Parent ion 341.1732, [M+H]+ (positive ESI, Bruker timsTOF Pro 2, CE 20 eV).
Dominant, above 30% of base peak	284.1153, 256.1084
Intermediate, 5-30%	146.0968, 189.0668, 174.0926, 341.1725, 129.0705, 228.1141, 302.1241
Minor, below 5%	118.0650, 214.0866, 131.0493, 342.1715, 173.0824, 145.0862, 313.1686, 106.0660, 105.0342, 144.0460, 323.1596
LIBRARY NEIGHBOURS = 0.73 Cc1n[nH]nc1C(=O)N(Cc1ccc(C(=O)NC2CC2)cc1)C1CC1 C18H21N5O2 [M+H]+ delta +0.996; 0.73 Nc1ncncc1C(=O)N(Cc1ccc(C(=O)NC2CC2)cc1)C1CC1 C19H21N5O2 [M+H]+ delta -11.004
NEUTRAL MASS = 340.1648
CANDIDATE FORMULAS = C17H20N6O2 (+3.4 ppm), C19H26F2OS (-3.9 ppm), C12H26FN4O4P (-4.8 ppm), C14H26F2N2O3S (+7.9 ppm); 48 CHNOPSFCl formulas within 10 ppm
FORMULA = C17H20N6O2
PRECURSOR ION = C17H21N6O2+
FRAGMENTS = 284.1153 C14H14N5O2+, 174.0926 C11H12NO+, 146.0968 C10H12N+
SMILES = O=C(NC1CC1)c1ccc(CN(C(=O)Cn2cnnn2)C2CC2)cc1
